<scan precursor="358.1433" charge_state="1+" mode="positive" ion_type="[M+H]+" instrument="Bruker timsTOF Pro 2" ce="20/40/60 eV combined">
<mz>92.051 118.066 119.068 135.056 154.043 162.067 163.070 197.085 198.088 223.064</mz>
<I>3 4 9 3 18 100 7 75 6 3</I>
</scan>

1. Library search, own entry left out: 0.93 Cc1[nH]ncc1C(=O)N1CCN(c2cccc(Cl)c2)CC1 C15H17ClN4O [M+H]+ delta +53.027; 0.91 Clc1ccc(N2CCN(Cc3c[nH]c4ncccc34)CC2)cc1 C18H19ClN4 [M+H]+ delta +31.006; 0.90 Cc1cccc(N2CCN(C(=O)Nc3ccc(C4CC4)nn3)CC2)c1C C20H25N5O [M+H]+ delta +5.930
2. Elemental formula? C18H20ClN5O
3. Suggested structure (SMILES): N1(c2ccccc2Cl)CCN(C(=O)Nc2ccc(C3CC3)nn2)CC1
4. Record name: 4-(2-chlorophenyl)-N-(6-cyclopropylpyridazin-3-yl)piperazine-1-carboxamide
